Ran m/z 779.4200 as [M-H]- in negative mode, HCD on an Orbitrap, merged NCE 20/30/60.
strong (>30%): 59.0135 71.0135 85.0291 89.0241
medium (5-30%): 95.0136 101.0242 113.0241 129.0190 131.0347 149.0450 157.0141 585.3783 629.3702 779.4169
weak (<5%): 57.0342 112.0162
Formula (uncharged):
C41H64O14
Anyone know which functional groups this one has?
carboxylic acid, alcohol, glycoside
Suggested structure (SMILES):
CC1(C)CCC2(C(=O)O)CCC3(C)C(=CCC4C5(C)CCC(OC6OC(C(=O)O)C(OC7OCC(O)C(O)C7O)C(O)C6O)C(C)(C)C5CCC43C)C2C1O
